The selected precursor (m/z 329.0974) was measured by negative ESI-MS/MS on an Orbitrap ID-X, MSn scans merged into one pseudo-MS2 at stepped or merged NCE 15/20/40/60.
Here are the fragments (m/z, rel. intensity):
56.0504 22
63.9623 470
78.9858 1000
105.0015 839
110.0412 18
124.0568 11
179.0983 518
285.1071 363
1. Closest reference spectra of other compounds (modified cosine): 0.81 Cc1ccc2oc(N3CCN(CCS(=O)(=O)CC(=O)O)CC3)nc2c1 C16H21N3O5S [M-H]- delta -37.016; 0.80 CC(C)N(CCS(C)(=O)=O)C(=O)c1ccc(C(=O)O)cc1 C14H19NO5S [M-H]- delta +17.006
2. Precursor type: [M-H]-
3. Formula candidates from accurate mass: C14H19FN2O4S (-0.8 ppm), C8H20FN6O3PS (+2.3 ppm), C16H23ClO3S (-2.9 ppm), C13H17F2N4O2P (-3.2 ppm); 35 CHNOPSFCl formulas within 5 ppm
4. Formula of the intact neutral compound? C14H19FN2O4S
5. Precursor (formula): C14H18FN2O4S-
6. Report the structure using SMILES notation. O=C(O)CS(=O)(=O)CCN1CCN(c2ccc(F)cc2)CC1
